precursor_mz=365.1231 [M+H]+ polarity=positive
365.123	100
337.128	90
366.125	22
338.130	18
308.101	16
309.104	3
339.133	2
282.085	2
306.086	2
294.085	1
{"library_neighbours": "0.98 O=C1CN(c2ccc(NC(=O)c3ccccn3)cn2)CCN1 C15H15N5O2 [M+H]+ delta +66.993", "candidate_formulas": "C10H24N2O10S (+1.8 ppm), C17H15F3N4O2 (+3.1 ppm), C17H24ClF2O2P (-3.4 ppm); 116 CHNOPSFCl formulas within 10 ppm", "formula": "C17H15F3N4O2", "fragments": "337.128 C16H16F3N4O+; 308.101 C15H13F3N3O+", "groups": "amide, lactam, benzene ring, pyridine, piperazine, trifluoromethyl", "smiles": "O=C1CN(c2ccc(NC(=O)c3ccccc3C(F)(F)F)cn2)CCN1", "instrument": "Bruker timsTOF Pro 2", "collision_energy": "20 eV", "ccs": "186.2"}
